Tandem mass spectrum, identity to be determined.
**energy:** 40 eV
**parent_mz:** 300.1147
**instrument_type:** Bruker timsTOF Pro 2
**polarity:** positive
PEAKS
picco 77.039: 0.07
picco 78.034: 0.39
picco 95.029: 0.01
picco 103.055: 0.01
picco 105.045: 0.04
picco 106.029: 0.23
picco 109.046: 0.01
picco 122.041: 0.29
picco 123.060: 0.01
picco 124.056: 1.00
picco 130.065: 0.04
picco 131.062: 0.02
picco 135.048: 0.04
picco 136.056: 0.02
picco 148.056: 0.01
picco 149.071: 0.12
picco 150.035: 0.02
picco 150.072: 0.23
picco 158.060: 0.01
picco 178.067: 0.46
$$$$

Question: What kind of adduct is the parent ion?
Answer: [M+H]+
Question: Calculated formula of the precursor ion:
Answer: C16H15FN3O2+
Question: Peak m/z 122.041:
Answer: C7H5FN+
Question: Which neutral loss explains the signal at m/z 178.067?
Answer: C6H6N2O
Question: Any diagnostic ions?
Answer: 77.039 = phenyl
Question: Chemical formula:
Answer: C16H14FN3O2
Question: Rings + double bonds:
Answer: 11
Question: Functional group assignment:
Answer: amide, lactam, benzene ring, pyridine, aryl fluoride
Question: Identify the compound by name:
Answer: N-[1-(2-fluorophenyl)-2-oxopyrrolidin-3-yl]pyridine-2-carboxamide
Question: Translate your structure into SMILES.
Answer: O=C(NC1CCN(c2ccccc2F)C1=O)c1ccccn1
